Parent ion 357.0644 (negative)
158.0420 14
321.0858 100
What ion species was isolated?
[M+Cl]-
Q: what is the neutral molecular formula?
C16H16F2N2OS
What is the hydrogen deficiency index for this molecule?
9
Elucidated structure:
FC(F)Oc1ccccc1NC(=S)NCCc1ccccc1
Instrument:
Orbitrap ID-X
Energy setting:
15% (normalized)
